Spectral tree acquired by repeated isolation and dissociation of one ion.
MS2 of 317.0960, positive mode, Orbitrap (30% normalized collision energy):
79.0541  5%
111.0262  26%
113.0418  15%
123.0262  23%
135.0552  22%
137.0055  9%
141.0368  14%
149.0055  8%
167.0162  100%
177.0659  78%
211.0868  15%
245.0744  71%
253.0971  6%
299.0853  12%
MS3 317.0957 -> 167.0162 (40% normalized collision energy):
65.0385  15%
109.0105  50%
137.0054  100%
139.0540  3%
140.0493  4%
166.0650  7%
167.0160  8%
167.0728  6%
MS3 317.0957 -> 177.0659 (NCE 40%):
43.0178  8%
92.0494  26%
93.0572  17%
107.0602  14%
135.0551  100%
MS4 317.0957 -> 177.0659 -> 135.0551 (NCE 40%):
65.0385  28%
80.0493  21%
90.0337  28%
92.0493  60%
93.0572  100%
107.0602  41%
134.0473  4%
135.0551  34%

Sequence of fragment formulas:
C16H17N2O3S+ -(C8H10N2O)-> C8H7O2S+
C16H17N2O3S+ -(C7H8OS)-> C9H9N2O2+ -(C2H2O)-> C7H7N2O+
ADDUCT: [M+H]+
FORMULA: C16H16N2O3S
SMILES: CC(=O)Nc1cccc(NC(=O)c2cc3c(s2)CCOC3)c1
